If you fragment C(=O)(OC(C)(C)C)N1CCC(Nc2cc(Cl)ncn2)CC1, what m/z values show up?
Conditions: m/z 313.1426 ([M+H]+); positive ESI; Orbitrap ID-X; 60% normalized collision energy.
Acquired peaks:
(42.034,2)
(55.054,7)
(56.049,18)
(57.070,6)
(67.029,3)
(67.054,2)
(82.065,2)
(84.080,61)
(96.055,2)
(103.005,6)
(128.070,2)
(130.016,100)
(213.090,11)
